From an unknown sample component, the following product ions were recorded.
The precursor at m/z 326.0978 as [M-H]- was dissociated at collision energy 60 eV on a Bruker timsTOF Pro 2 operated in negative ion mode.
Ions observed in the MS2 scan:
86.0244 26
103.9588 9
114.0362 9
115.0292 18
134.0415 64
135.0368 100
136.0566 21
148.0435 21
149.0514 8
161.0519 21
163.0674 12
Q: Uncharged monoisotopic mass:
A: 327.1053
Q: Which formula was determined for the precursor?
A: C14H17FN3O3S-
Q: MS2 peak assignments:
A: 161.0519 C9H6FN2-; 136.0566 C8H7FN-; 134.0415 C8H5FN-
Q: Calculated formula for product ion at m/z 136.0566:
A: C8H7FN-
Q: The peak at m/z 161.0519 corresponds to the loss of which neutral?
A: C5H11NO3S
Q: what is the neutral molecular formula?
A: C14H18FN3O3S
Q: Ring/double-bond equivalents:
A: 7
Q: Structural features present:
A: amide; aniline nitrogen; sulfonamide; benzene ring; aryl fluoride
Q: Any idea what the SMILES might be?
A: CNS(=O)(=O)CC(=O)N1CCN(C2CC2)c2ccc(F)cc21
Q: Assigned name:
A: 2-(4-cyclopropyl-7-fluoro-1,2,3,4-tetrahydroquinoxalin-1-yl)-N-methyl-2-oxoethane-1-sulfonamide
